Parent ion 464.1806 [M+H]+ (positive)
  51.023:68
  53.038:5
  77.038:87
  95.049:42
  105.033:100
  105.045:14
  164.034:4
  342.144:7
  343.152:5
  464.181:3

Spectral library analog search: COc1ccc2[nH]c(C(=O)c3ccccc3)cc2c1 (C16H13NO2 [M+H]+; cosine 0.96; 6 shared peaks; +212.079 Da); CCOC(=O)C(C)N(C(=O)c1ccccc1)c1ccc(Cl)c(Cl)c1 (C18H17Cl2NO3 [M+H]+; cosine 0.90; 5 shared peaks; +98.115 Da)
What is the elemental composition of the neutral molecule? C25H25N3O6
Major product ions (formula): 342.144 C18H20N3O4+; 105.033 C7H5O+; 77.038 C6H5+
Any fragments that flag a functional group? 105.033 = benzoyl, 77.038 = phenyl
Sum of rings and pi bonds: 15
Structure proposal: c1(OCC)cc(NC(=O)c2ccc(C)c([N+](=O)[O-])c2)c(OCC)cc1NC(=O)c1ccccc1
MS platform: Orbitrap ID-X, MSn scans merged into one pseudo-MS2
Collision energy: stepped or merged NCE 20/30/40/60
